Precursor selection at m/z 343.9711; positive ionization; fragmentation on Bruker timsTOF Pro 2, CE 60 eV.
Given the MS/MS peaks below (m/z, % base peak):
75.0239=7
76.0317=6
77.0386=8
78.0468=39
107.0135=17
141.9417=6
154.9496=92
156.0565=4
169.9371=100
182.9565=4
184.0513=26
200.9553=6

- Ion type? [M+H]+
- Neutral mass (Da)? 342.9626
- PRECURSOR_FORMULA: C11H11BrN3O3S+
- Chemical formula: C11H10BrN3O3S
- How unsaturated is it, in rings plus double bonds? 8
- 2D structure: COc1ccc(S(=O)(=O)Nc2ncccn2)cc1Br
